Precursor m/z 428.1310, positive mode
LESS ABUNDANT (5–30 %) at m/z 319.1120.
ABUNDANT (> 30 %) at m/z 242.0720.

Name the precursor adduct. [M+NH4]+. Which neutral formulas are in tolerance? C10H24ClFN6O4S2 (-0.3 ppm), C18H22N2O5S2 (+0.4 ppm), C12H15N10O5P (+1.8 ppm), C13H22F4N2O4S2 (+3.6 ppm), C17H17F2N4O4P (+4.0 ppm); 117 CHNOPSFCl formulas within 5 ppm. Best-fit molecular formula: C18H22N2O5S2. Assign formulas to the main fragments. 319.1120 C16H19N2O3S+. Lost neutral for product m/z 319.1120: C2H7NO2S. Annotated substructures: methoxy, aniline nitrogen, sulfonamide, benzene ring. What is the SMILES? COc1ccc(N2CCCS2(=O)=O)cc1NS(=O)(=O)c1ccc(C)cc1C. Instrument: Orbitrap ID-X. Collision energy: NCE 20%.
